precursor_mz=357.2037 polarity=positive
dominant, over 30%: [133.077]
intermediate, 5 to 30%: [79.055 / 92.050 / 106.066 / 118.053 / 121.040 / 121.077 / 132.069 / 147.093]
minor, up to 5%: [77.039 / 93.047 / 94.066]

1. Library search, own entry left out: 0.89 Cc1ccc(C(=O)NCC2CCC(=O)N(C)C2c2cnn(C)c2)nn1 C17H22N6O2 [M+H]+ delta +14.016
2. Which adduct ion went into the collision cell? [M+H]+
3. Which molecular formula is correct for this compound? C18H24N6O2
4. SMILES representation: CCN1C(=O)CCC(CNC(=O)c2ccc(C)nn2)C1c1cnn(C)c1
5. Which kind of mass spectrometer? Bruker timsTOF Pro 2
6. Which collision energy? 60 eV
7. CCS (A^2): 186.1
